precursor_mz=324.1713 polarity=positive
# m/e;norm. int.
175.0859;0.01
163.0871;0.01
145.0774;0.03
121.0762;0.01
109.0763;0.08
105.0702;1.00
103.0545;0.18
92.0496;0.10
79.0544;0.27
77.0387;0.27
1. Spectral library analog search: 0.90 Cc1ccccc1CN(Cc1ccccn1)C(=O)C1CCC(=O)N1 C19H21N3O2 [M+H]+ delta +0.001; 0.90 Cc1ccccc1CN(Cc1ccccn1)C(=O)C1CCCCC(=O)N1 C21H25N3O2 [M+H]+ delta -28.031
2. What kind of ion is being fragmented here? [M+H]+
3. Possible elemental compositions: C19H21N3O2 (+2.0 ppm), C17H26NO3P (-3.1 ppm), C14H22ClN7 (+4.6 ppm), C13H23F2N3O4 (-5.1 ppm), C16H25N3O2S (-8.4 ppm); 28 CHNOPSFCl formulas within 10 ppm
4. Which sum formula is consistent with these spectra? C19H21N3O2
5. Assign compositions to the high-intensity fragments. 105.0702 C8H9+, 103.0545 C8H7+, 92.0496 C6H6N+, 79.0544 C6H7+, 77.0387 C6H5+
6. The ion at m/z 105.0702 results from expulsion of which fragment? C11H13N3O2
7. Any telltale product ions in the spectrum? 77.0387 = phenyl
8. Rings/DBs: 11
9. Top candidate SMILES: Cc1ccc(CN2CC(C(=O)Nc3ncccc3C)CC2=O)cc1
10. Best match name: 1-[(4-methylphenyl)methyl]-N-(3-methylpyridin-2-yl)-5-oxopyrrolidine-3-carboxamide
11. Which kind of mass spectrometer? Bruker timsTOF Pro 2
12. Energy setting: 60 eV
13. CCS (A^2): 171.0
